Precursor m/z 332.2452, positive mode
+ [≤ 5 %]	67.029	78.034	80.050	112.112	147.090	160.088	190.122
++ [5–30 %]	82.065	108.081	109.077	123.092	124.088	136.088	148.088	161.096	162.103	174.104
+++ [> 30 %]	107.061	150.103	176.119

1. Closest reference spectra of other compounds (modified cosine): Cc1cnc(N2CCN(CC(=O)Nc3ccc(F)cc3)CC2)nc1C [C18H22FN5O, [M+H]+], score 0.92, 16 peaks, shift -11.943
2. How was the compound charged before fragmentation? [M+H]+
3. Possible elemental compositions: C18H29N5O (+2.2 ppm), C16H34N3O2P (-2.8 ppm), C17H34ClN3O (-3.4 ppm), C18H37NS2 (+3.6 ppm), C13H29F4N5 (+6.1 ppm); 8 CHNOPSFCl formulas within 10 ppm
4. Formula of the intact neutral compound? C18H29N5O
5. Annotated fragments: 176.119 C10H14N3+; 150.103 C8H12N3+; 124.088 C6H10N3+; 107.061 C6H7N2+; 82.065 C5H8N+
6. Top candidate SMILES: Cc1cc(C)nc(N2CCN(CC(=O)N3CCCCC3C)CC2)n1
7. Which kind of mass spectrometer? Bruker timsTOF Pro 2
8. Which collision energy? 60 eV
9. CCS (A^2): 192.3
